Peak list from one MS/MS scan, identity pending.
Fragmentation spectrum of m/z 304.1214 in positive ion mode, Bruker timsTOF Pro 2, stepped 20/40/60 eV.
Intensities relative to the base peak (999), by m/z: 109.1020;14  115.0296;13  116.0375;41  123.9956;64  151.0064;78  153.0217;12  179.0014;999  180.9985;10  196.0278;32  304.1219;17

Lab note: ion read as [M+H]+, so M = 304.1214 - 1.0073 = 303.1141 Da.
Formula: C16H18ClN3O, +0.9 ppm, RDBE 9 (one of 38 candidates at 10 ppm).
Taking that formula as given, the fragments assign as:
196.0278 C8H7ClN3O+, loss of C8H12
179.0014 C8H4ClN2O+, loss of C8H15N
151.0064 C7H4ClN2+, loss of C9H15NO
116.0375 C7H4N2+, loss of C9H15ClNO
Portions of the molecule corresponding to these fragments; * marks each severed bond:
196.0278 *NC(=O)c1cnn2cccc(Cl)c12
179.0014 *C(=O)c1cnn2cccc(Cl)c12
151.0064 *c1cnn2cccc(Cl)c12
116.0375 *c1cccn2ncc(*)c12
What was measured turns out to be O=C(NCC1CC1C1CCC1)c1cnn2cccc(Cl)c12, i.e. C16H18ClN3O.
